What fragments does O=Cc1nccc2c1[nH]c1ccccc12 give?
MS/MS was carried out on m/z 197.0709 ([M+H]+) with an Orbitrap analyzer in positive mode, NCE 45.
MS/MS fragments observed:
HIGH:
169.0758 [C11H9N2+]; 185.0708; 197.0706 [C12H9N2O+]; 167.0602 [C11H7N2+]
MID:
115.0540; 140.0493; 168.0680 [C11H8N2+]
LOW:
142.0651
